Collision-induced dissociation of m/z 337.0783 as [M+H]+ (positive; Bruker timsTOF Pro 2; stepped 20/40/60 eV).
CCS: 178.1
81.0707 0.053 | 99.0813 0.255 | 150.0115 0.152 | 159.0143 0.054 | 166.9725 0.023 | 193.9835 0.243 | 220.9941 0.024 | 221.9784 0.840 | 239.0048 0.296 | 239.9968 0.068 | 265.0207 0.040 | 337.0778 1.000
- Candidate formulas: C12H18FN2O4PS (+0.4 ppm), C13H12N4O7 (+1.3 ppm), C9H16F4N4OS2 (+2.6 ppm), C16H17ClN2O2S (+3.3 ppm); 110 CHNOPSFCl formulas within 10 ppm
- Molecular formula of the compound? C16H17ClN2O2S
- Label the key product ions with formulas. 239.0048 C10H8ClN2OS+, 221.9784 C10H5ClNOS+, 99.0813 C6H11O+
- Elucidated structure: CC(NC(=O)c1csc(-c2ccc(Cl)cc2)n1)C1CCCO1
- What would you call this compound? 2-(4-chlorophenyl)-N-[1-(oxolan-2-yl)ethyl]-1,3-thiazole-4-carboxamide
